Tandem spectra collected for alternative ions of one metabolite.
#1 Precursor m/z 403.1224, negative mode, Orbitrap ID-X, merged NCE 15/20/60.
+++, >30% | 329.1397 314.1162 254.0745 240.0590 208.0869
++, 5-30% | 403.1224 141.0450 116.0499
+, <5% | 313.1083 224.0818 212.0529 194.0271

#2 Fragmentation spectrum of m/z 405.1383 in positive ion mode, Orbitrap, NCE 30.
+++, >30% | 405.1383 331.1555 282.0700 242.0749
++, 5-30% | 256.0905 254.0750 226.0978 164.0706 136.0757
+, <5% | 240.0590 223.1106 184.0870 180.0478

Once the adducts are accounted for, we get 404.1297 from 403.1224 as [M-H]-, 404.1310 from 405.1383 as [M+H]+.
- So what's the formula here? C22H20N4O2S
- Which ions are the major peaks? from the [M-H]- precursor, 254.0745 C14H12N3S-; 240.0590 C13H10N3S-; 208.0869 C13H10N3-; 116.0499 C8H6N-
- Resolved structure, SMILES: c1(SCC(=O)Nc2ccc(OC)cc2)cc(C)nc2c(-c3ccccc3)cnn12
